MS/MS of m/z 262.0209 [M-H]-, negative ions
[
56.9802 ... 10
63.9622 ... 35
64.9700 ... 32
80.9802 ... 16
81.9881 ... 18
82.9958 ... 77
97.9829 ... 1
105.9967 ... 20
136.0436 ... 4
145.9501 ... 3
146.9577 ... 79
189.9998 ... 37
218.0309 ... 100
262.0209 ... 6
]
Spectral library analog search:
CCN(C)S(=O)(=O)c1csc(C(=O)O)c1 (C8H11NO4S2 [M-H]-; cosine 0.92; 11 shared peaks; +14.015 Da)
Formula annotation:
C9H13NO4S2
Translate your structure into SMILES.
C(C)N(CC)S(=O)(=O)c1csc(C(=O)O)c1
Instrument:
Orbitrap ID-X, MSn scans merged into one pseudo-MS2
Which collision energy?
merged NCE 15/20/40/60
